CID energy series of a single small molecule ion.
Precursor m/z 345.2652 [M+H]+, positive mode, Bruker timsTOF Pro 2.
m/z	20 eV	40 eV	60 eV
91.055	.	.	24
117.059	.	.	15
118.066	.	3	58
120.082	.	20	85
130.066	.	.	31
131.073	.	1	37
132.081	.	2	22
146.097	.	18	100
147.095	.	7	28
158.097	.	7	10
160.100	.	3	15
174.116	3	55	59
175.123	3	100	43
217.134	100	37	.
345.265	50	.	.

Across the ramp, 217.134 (C13H17N2O+) is the base peak at the low end and 146.097 (C10H12N+) at the high end.
1. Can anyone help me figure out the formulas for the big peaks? 217.134 C13H17N2O+, 175.123 C11H15N2+, 174.116 C11H14N2+, 160.100 C10H12N2+, 158.097 C11H12N+, 146.097 C10H12N+, 132.081 C9H10N+, 131.073 C9H9N+
2. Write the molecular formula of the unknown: C20H32N4O
3. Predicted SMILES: CC(=O)N1CCN(c2ccccc2CNCC2CCCN(C)C2)CC1
